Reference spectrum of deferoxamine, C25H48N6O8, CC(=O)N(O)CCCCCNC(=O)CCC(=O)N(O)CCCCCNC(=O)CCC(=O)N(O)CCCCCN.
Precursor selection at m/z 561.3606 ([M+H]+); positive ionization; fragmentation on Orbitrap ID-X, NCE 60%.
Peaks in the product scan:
69.070,0.150
84.081,0.608
88.039,0.104
100.039,0.329
102.091,1.000
144.102,0.308
165.103,0.099
201.124,0.309
